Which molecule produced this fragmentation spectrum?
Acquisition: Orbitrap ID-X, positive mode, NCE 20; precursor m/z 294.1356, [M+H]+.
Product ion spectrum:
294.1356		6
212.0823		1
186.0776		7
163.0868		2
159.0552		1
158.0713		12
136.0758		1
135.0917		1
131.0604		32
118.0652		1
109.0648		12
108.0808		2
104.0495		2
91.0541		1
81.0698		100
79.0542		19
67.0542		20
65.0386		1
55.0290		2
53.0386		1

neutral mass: 293.1277
formula: C16H15N5O
smiles: c1ccccc1-c1n[nH]nc1-c1noc(C2CC3(CC3)C2)n1
